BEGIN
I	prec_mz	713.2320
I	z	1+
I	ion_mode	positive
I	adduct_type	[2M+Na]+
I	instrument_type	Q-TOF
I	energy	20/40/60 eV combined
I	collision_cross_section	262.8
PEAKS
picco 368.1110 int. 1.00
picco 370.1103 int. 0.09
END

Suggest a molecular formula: C16H21F2NO3S.
